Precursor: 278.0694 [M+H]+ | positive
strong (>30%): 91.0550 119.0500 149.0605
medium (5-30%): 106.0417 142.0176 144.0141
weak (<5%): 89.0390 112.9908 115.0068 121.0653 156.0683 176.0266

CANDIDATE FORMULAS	C13H12ClN3O2 (+1.2 ppm), C9H13FN3O4P (-2.3 ppm), C11H16FNO2S2 (+5.3 ppm), C6H14F3N5S2 (-7.8 ppm); 40 CHNOPSFCl formulas within 10 ppm
FORMULA	C13H12ClN3O2
SMILES	COC(=O)c1cccc(CNc2ncc(Cl)cn2)c1
INSTRUMENT	Bruker timsTOF Pro 2
COLLISION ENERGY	40 eV
CCS	162.3
